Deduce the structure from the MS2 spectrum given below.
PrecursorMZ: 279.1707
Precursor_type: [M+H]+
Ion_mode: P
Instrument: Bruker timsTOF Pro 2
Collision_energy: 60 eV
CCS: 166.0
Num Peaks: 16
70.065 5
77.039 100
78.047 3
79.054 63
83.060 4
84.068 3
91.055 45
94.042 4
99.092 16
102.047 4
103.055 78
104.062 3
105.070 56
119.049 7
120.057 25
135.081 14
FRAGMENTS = 135.081 C9H11O+; 120.057 C8H8O+; 105.070 C8H9+; 103.055 C8H7+; 99.092 C5H11N2+; 91.055 C7H7+; 79.054 C6H7+; 77.039 C6H5+
DIAGNOSTIC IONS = 91.055 = benzyl/tropylium, 77.039 = phenyl
FORMULA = C15H22N2O3
GROUPS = carboxylic acid, methoxy, tertiary amine, benzene ring, piperazine
SMILES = OC(=O)CN1CCN(C(C)c2cccc(OC)c2)CC1
